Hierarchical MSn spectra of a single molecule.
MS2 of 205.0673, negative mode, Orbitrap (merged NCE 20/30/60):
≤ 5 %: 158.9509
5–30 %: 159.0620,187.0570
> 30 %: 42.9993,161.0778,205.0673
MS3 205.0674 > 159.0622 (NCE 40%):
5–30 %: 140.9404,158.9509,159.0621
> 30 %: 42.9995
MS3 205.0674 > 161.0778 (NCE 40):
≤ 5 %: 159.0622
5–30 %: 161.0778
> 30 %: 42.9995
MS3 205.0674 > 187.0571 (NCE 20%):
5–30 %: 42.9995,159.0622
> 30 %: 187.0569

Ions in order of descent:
C10H10BO4- -(CH2O2)-> C9H8BO2-
C10H10BO4- -(CO2)-> C9H10BO2-
C10H10BO4- -(H2O)-> C10H8BO3-
1. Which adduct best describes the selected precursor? [M-H]-
2. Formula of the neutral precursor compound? C10H11BO4
3. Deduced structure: c12cccc(CCC(=O)O)c1B(O)OC2
